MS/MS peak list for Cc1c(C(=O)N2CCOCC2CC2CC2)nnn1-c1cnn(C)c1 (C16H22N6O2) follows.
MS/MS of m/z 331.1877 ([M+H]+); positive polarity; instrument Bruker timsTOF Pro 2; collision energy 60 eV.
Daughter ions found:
mz,intensity,formula
80.050,19,C5H6N+
81.045,8,C4H5N2+
92.037,6,
92.050,6,C6H6N+
93.046,6,
93.058,5,C6H7N+
95.061,16,
105.045,6,
107.037,18,C4H3N4+
107.049,7,C7H7O+
107.061,39,
108.056,14,
109.077,14,
119.061,7,
122.072,100,
133.040,18,
134.071,17,
135.056,11,
148.087,9,
162.067,10,
